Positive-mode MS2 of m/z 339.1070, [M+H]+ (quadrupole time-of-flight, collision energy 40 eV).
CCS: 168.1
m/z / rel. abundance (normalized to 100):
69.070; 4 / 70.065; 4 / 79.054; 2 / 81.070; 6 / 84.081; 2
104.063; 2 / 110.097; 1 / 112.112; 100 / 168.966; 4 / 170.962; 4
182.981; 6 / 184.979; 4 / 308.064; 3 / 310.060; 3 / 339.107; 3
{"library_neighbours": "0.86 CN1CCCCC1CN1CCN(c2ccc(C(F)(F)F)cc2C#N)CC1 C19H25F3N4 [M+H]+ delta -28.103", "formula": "C16H23BrN2O", "fragments": "308.064 C15H19BrNO+; 182.981 C8H8Br+; 168.966 C7H6Br+; 112.112 C7H14N+; 81.070 C6H9+; 70.065 C4H8N+; 69.070 C5H9+", "neutral_losses": "CH5N (methylamine) to 308.064", "groups": "amide; tertiary amine; benzene ring; piperidine; aryl bromide", "smiles": "CC1CC(NC(=O)CCc2ccc(Br)cc2)CCN1C"}
